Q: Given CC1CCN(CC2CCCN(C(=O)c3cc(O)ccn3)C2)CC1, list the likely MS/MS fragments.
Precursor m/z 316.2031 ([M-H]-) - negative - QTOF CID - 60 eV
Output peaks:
>30%	93.023 [C5H3NO-] 94.031 [C5H4NO-] 163.051 [C8H7N2O2-] 203.083 [C11H11N2O2-] 217.098 [C12H13N2O2-]
5-30%	107.038 [C6H5NO-] 147.020 [C7H3N2O2-] 148.028 [C7H4N2O2-] 149.035 [C7H5N2O2-] 162.043 [C8H6N2O2-] 175.051 [C9H7N2O2-] 189.067 [C10H9N2O2-] 205.098 [C11H13N2O2-] 316.204 [C18H26N3O2-]
Ion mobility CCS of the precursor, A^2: 182.2
